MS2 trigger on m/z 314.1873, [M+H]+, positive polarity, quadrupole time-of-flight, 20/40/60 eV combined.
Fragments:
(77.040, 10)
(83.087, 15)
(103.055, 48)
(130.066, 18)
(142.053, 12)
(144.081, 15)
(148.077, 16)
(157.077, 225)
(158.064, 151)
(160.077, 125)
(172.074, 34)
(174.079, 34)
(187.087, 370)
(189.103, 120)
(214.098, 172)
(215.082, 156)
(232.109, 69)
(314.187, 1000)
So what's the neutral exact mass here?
313.1790
Deduce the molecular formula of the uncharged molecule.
C18H23N3O2
Unsaturation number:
9
Substructures:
amide; benzene ring; pyrimidine
Structural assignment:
CCc1ccc2nc(CC(=O)NC3CCCCC3)[nH]c(=O)c2c1
